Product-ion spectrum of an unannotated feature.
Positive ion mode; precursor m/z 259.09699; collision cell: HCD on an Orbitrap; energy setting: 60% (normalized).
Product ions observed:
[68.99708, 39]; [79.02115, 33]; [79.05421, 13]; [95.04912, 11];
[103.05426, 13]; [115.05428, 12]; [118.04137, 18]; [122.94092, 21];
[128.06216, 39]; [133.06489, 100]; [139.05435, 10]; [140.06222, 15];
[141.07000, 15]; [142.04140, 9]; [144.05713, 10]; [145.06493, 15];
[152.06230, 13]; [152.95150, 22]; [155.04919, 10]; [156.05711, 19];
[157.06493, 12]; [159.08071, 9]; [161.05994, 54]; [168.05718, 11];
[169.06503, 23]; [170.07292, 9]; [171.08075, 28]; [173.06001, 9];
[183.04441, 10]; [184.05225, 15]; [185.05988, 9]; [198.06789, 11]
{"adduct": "[M+H]+", "formula": "C15H14O4", "smiles": "COc1ccc(C=Cc2cc(OC)cc(=O)o2)cc1", "name": "Yangonin", "main_family": "Piperaceae"}
